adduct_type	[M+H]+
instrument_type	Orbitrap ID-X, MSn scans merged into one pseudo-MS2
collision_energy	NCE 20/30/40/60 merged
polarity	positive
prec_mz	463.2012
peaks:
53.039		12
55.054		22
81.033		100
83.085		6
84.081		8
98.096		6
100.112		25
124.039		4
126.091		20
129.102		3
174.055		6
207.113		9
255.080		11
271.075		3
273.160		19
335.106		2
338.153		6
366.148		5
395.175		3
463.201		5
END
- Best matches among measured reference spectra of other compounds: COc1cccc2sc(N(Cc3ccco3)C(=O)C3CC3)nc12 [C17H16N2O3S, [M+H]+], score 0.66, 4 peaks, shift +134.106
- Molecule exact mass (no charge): 462.1937
- Formula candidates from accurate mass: C22H36ClO6P (+0.3 ppm), C22H30N4O5S (+0.5 ppm), C21H32ClFN2O6 (+1.4 ppm), C15H27F5N8OS (-2.0 ppm); 111 CHNOPSFCl formulas within 5 ppm
- Suggest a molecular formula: C22H30N4O5S
- MS2 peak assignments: 255.080 C11H15N2O3S+; 207.113 C11H15N2O2+; 126.091 C7H12NO+; 100.112 C6H14N+; 84.081 C5H10N+; 81.033 C5H5O+; 55.054 C4H7+; 53.039 C4H5+
- Groups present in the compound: amide; sulfonamide; piperidine; furan
- Proposed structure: O=C(c1cc(S(=O)(=O)N2CCCC(C(=O)NCc3ccco3)C2)c[nH]1)N1CCCCCC1
- Can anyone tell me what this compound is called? 1-{[5-(AZEPANE-1-CARBONYL)-1H-PYRROL-3-YL]SULFONYL}-N-[(FURAN-2-YL)METHYL]PIPERIDINE-3-CARBOXAMIDE
